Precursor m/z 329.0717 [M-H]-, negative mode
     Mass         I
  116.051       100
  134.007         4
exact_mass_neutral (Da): 330.0787. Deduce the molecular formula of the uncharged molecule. C15H14N4O3S. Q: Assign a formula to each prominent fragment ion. 134.007 C7H4NS-, 116.051 C8H6N-. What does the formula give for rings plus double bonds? 11. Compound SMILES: CC(=O)Nc1ncccc1NS(=O)(=O)c1cc(C#N)ccc1C. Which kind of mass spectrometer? Bruker timsTOF Pro 2. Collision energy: 60 eV. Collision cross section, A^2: 171.2.
